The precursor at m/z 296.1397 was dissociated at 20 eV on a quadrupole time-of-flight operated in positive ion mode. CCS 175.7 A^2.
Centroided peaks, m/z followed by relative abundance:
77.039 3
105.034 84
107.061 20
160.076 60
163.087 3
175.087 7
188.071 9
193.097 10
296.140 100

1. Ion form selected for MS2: [M+H]+
2. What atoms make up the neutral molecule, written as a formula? C17H17N3O2
3. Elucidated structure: O=C(NCc1ccncc1)C1CCN1C(=O)c1ccccc1
